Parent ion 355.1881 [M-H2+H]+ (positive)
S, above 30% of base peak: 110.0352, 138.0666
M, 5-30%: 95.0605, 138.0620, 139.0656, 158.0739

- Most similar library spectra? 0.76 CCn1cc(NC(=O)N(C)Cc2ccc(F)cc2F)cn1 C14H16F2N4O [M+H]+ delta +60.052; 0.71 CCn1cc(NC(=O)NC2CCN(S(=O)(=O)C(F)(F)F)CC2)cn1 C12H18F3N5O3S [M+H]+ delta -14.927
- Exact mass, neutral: 356.1961
- Candidate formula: C18H24N6O2
- What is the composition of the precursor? C18H23N6O2+
- To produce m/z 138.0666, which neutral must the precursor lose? C12H15N3O
- Double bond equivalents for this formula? 10
- SMILES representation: CCn1nc(C)c(C(=O)N2CC3CCCC3(c3nnc(C4CC4)o3)C2)n1
- Which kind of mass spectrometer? Bruker timsTOF Pro 2
- CE: 60 eV
- Collision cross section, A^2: 190.6
